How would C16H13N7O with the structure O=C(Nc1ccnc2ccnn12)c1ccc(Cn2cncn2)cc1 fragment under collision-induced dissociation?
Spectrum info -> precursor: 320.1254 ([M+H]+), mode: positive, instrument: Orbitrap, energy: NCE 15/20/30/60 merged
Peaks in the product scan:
strong (>30%): 89.0383 [C7H5+] 186.0661 [C10H8N3O+] 320.1253 [C16H14N7O+]
medium (5-30%): 104.0491 [C7H6N+] 105.0331 [C7H5O+] 131.0600 158.0710 [C9H8N3+] 251.0927 [C14H11N4O+]
